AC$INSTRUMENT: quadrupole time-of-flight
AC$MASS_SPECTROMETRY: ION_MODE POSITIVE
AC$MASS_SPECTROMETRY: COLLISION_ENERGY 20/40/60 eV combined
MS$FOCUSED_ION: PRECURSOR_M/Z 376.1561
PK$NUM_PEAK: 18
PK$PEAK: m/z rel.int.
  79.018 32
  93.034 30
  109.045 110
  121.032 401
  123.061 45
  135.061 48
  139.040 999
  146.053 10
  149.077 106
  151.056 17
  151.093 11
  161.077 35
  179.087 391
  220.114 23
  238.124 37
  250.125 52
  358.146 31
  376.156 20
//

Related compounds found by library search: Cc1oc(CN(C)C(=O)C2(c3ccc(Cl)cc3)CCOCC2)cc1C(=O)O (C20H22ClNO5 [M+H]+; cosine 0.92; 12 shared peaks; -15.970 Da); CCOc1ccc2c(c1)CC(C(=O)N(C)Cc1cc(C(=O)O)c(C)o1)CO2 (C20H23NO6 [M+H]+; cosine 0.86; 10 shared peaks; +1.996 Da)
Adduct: [M+H]+
Mass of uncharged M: 375.1482
Elemental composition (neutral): C20H22FNO5
Annotate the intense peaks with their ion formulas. 179.087 C11H12FO+, 149.077 C10H10F+, 109.045 C7H6F+
Which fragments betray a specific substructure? 109.045 = fluorobenzyl
Functional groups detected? carboxylic acid; amide; benzene ring; furan; aryl fluoride
Any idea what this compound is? 5-({1-[4-(4-fluorophenyl)oxan-4-yl]-N-methylformamido}methyl)-2-methylfuran-3-carboxylic acid
Assigned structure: Cc1oc(CN(C)C(=O)C2(c3ccc(F)cc3)CCOCC2)cc1C(=O)O
